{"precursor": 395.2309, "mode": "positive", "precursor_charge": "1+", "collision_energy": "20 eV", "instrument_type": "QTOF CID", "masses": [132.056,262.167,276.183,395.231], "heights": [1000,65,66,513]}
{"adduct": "[M+H]+", "fragments": "276.183 C14H22N5O+; 262.167 C13H20N5O+; 132.056 C7H6N3+", "formula": "C20H26N8O", "smiles": "Cc1nc(C(=O)N(C)C)nc(N2CCC(NCc3cnn4ncccc34)C2)c1C"}
